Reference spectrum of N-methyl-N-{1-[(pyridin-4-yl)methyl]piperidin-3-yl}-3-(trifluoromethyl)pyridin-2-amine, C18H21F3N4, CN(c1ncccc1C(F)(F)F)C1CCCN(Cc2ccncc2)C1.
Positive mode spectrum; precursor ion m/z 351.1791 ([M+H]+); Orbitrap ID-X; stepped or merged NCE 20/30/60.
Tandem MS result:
       M/Z  INTENSITY        ion
================================
   55.0540          6      C4H7+
   65.0383          4      C5H5+
   82.0648          4     C5H8N+
   92.0491         51     C6H6N+
  121.0757          7    C7H9N2+
  147.0913          7   C9H11N2+
  175.1230        100  C11H15N2+
  201.0633          6  C9H8F3N2+
  351.1788         53 C18H22F3N4+
